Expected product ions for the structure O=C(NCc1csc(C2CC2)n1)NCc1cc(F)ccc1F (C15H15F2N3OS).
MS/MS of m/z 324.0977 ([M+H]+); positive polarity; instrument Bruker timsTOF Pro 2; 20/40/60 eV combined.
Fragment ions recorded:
138.038[100]
155.064[41]
181.044[17] (C8H9N2OS+)
127.036[10] (C7H5F2+)
70.996[6]
324.098[5] (C15H16F2N3OS+)
Collision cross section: 171.3
